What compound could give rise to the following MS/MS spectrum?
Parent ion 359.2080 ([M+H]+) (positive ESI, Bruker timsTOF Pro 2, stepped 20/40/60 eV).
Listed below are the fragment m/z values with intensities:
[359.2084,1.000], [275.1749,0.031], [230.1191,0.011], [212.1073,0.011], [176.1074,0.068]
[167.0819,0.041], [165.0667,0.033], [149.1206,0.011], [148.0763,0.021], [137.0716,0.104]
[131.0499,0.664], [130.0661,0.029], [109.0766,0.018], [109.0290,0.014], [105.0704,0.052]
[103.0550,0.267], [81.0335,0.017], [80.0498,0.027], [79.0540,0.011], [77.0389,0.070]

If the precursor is [M+H]+, then M = 359.2080 - 1.0073 = 358.2007 Da.
Elemental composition C19H26N4O3 (+0.7 ppm, RDBE 9), picked from 44 formulas within 10 ppm.
Observed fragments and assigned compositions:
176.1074 C11H14NO+, loss of C8H13N3O2
167.0819 C8H11N2O2+, loss of C11H16N2O
137.0716 C7H9N2O+, loss of C12H18N2O2
131.0499 C9H7O+, loss of C10H20N4O2
105.0704 C8H9+, loss of C11H18N4O3
103.0550 C8H7+, loss of C11H20N4O3
77.0389 C6H5+, loss of C13H22N4O3; phenyl
So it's N(C)(C)CCc1ccc(C(=O)NC2(c3nc(C)no3)CCOCC2)cc1, which fits C19H26N4O3.
